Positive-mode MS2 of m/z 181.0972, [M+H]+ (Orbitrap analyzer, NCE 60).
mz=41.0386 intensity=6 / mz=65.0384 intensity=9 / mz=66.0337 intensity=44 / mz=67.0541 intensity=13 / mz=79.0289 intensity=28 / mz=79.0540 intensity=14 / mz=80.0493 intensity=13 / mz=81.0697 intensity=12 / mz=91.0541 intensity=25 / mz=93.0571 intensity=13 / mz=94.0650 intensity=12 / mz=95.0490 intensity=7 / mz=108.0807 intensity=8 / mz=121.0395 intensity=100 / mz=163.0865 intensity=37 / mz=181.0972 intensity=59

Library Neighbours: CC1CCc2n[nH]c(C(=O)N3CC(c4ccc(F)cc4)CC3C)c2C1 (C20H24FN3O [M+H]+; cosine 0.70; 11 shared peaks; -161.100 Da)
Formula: C9H12N2O2
Smiles: CC1CCc2[nH]nc(C(=O)O)c2C1
